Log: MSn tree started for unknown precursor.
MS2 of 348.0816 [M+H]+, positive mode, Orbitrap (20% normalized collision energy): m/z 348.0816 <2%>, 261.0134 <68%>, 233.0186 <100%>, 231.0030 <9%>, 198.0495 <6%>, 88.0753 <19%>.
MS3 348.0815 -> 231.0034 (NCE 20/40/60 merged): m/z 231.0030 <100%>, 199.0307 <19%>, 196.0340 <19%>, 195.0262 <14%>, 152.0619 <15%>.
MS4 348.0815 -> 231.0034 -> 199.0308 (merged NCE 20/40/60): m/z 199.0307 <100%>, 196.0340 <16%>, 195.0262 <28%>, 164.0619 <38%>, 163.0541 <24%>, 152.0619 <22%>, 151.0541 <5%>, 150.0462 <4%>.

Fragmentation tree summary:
C18H19ClNO2S+ -(C5H11NO2)-> C13H8ClS+ -(S)-> C13H8Cl+
1. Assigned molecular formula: C18H18ClNO2S
2. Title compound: 4-{[5-chloro-2-(phenylsulfanyl)phenyl]acetyl}morpholine
3. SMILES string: O=C(Cc1cc(Cl)ccc1Sc1ccccc1)N1CCOCC1
